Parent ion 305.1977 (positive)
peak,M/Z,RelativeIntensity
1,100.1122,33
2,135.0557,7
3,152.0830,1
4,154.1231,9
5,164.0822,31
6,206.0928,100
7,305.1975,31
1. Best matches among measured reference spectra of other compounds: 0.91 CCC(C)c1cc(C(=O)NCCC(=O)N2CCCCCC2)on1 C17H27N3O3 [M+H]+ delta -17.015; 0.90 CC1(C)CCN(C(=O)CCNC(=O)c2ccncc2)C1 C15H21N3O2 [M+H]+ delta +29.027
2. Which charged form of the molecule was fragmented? [M+H]+
3. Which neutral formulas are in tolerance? C16H24N4O2 (+1.6 ppm), C13H25FN4O3 (-2.1 ppm), C16H32OS2 (+3.2 ppm), C9H21FN10O (+6.7 ppm), C14H23F3N4 (+9.7 ppm); 12 CHNOPSFCl formulas within 10 ppm
4. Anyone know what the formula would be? C16H24N4O2
5. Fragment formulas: 206.0928 C10H12N3O2+, 164.0822 C8H10N3O+, 154.1231 C9H16NO+, 135.0557 C7H7N2O+, 100.1122 C6H14N+
6. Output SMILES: C(=O)(NCCC(=O)N1CCCCC1C)c1cc(C2CC2)[nH]n1
7. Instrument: Bruker timsTOF Pro 2
8. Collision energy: 20 eV
9. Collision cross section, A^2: 180.2
